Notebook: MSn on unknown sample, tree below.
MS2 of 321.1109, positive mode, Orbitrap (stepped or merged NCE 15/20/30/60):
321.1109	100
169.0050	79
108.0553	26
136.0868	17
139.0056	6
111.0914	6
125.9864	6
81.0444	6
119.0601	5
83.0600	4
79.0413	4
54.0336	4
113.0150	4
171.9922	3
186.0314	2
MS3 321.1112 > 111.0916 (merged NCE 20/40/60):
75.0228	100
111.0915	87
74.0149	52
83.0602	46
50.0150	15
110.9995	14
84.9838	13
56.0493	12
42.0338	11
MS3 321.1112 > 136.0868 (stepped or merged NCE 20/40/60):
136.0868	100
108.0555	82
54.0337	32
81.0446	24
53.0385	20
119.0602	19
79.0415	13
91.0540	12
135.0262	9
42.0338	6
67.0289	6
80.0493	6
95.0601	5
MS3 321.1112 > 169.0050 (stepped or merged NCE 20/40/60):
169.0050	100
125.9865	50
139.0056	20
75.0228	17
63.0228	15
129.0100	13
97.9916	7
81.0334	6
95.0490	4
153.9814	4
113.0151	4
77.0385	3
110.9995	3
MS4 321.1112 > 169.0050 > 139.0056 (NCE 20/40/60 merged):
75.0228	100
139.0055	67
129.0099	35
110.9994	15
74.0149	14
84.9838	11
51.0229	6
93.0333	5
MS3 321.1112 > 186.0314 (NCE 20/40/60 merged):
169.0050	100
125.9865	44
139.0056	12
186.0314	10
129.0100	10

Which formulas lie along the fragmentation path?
C15H18ClN4O2+ -(C9H7ClN2O2)-> C6H11N2+
C15H18ClN4O2+ -(C8H8ClNO2)-> C7H10N3+
C15H18ClN4O2+ -(C7H12N4)-> C8H6ClO2+
C15H18ClN4O2+ -(C7H9N3)-> C8H9ClNO2+
{"adduct": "[M+H]+", "formula": "C15H17ClN4O2", "smiles": "CCn1ncc(C=NNC(=O)c2cc(Cl)ccc2OC)c1C"}
